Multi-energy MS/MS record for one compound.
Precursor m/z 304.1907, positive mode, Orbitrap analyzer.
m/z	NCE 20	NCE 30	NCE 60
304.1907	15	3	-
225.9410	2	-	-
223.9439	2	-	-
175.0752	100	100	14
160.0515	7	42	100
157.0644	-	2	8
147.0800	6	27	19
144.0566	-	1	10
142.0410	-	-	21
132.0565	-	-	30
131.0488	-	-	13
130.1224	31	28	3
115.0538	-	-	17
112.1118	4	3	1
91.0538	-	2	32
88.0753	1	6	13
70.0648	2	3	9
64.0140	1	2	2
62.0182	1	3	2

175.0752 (C11H11O2+) is most intense at low collision energy but is overtaken by 160.0515 (C10H8O2+) at high collision energy.
The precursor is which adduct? [M+H]+. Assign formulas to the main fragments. 175.0752 C11H11O2+; 160.0515 C10H8O2+; 147.0800 C10H11O+; 142.0410 C10H6O+; 132.0565 C9H8O+; 131.0488 C9H7O+; 130.1224 C7H16NO+; 115.0538 C9H7+. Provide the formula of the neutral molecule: C18H25NO3. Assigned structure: COc1ccc(C2CC2C(=O)N2CCC(C)OC(C)C2)cc1. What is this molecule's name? (2RS,7SR)-4-[(1RS&,2RS&)-2-(4-methoxyphenyl)cyclopropanecarbonyl]-2,7-dimethyl-1,4-oxazepane.
